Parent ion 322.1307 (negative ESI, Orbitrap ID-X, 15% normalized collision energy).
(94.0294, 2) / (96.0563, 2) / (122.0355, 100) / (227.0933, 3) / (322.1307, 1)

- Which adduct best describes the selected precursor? [M-H]-
- Suggest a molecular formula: C17H17N5O2
- Which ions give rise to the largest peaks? 122.0355 C5H4N3O-
- Connectivity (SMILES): Cc1cn[nH]c1NC(=O)Nc1ccc(Cn2ccccc2=O)cc1
